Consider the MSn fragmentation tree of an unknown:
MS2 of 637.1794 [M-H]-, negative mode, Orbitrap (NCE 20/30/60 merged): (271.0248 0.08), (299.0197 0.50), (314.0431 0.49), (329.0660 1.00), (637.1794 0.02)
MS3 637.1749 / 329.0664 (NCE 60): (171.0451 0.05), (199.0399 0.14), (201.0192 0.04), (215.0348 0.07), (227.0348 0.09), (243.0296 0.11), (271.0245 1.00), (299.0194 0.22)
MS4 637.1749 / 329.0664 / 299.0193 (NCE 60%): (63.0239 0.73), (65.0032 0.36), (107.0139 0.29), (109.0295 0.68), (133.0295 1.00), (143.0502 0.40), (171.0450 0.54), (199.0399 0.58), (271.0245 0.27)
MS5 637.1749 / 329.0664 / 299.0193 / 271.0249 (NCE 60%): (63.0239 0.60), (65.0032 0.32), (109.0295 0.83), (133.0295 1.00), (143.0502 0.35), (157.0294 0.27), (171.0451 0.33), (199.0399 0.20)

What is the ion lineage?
C29H33O16-, minus C12H20O9 gives C17H13O7-, minus C2H6 gives C15H7O7-, minus CO gives C14H7O6-
- What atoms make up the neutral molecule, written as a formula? C29H34O16
- What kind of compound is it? Phenylpropanoids and polyketides > Flavonoids
- Structure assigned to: Ombuoside
- Assigned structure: COc1cc(O)c2c(=O)c(OC3OC(COC4OC(C)C(O)C(O)C4O)C(O)C(O)C3O)c(-c3ccc(OC)c(O)c3)oc2c1
